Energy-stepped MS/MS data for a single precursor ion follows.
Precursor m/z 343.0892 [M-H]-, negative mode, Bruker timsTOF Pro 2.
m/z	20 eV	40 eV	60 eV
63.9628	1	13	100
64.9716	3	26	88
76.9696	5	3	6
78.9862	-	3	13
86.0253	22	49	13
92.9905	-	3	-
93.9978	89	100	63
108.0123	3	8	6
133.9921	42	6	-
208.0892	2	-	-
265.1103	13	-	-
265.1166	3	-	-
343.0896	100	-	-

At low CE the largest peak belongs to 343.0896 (C15H20ClN2O3S-); by high CE, 63.9628 (O2S-) is largest.
formula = C15H21ClN2O3S
smiles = CNS(=O)(=O)CC(=O)N(Cc1ccccc1Cl)C1CCCC1
